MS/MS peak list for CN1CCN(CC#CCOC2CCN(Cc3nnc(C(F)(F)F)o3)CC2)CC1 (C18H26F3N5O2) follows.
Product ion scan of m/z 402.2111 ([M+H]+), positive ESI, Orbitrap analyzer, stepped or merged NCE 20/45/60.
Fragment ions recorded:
strong: [96.0803 [C6H10N+], 98.0834 [C5H10N2+], 402.2107 [C18H27F3N5O2+]]
medium: [58.0648 [C3H8N+], 70.0647 [C4H8N+], 98.0959 [C6H12N+], 113.1068 [C6H13N2+], 149.1068 [C9H13N2+], 264.2066 [C15H26N3O+]]
weak: [55.0540 [C4H7+], 79.0536 [C6H7+], 94.0647 [C6H8N+], 97.0757 [C5H9N2+], 106.0646 [C7H8N+], 108.0804 [C7H10N+], 151.1225 [C9H15N2+]]
